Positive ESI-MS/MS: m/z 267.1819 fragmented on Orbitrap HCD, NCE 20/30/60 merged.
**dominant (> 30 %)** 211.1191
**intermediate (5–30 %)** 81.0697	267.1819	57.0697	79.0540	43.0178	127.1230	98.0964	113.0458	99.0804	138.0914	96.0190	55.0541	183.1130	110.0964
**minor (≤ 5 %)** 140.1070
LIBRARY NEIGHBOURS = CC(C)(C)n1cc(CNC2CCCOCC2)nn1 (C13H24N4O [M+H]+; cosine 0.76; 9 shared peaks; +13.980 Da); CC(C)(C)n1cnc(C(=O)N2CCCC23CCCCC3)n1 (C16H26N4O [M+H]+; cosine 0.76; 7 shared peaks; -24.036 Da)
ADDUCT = [M+H]+
CANDIDATE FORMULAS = C13H22N4O2 (+1.3 ppm), C10H23FN4O3 (-3.0 ppm), C8H23ClN8 (+4.5 ppm), C11H27N2O3P (-4.9 ppm)
FORMULA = C13H22N4O2
SMILES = CC(C)(C)n1cc(C(=O)NCC2CCCCO2)nn1
